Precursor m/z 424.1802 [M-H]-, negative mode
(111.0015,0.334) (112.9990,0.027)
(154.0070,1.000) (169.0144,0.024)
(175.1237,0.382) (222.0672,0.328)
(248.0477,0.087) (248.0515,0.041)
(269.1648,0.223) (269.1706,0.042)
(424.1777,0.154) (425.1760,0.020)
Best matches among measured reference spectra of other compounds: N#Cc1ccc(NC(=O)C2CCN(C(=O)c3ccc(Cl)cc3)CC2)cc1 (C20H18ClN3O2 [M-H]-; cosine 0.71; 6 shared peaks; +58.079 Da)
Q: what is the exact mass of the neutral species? 425.1870
Possible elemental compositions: C16H30Cl2FN7O (+0.4 ppm), C24H28ClN3O2 (+1.1 ppm), C19H28ClF4N3O (+4.2 ppm); 117 CHNOPSFCl formulas within 10 ppm
Which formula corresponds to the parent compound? C24H28ClN3O2
What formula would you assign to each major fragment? 175.1237 C11H15N2-, 154.0070 C7H5ClNO-, 111.0015 C6H4Cl-
How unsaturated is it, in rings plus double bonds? 12
Propose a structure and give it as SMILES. O=C(Nc1ccccc1N1CCCCC1)C1CCN(C(=O)c2ccc(Cl)cc2)CC1
Instrument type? Bruker timsTOF Pro 2
Collision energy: 40 eV
CCS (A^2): 210.1
